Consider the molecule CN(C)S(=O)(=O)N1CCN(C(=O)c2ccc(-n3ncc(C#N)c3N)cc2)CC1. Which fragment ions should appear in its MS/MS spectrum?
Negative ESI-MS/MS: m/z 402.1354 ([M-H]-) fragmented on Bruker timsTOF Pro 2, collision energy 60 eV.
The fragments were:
strong (>30%): 90.010
medium (5-30%): 130.053 172.051 182.060 196.075 227.094 238.074 293.116
weak (<5%): 116.038 184.052 185.060 195.068 209.084 224.094 251.081 252.088
CCS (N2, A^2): 203.0
